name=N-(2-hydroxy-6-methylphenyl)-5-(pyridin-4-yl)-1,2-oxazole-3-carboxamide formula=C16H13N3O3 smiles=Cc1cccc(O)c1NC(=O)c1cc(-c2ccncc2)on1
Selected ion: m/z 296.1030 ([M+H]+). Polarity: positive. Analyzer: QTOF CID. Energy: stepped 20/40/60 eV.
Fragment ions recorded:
79.043; 17% C5H5N+ / 80.050; 7% C5H6N+ / 92.050; 7% C6H6N+ / 94.066; 4% C6H8N+ / 104.050; 3% C7H6N+ / 106.030; 3% C6H4NO+ / 118.053; 3% C7H6N2+ / 119.061; 23% C7H7N2+ / 120.045; 6% C7H6NO+ / 122.061; 3% C7H8NO+ / 147.056; 100% C8H7N2O+ / 160.040; 9% / 189.067; 9% C10H9N2O2+ / 253.095; 2% / 268.109; 8% C15H14N3O2+ / 296.104; 33% C16H14N3O3+
Ion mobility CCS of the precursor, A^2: 181.9
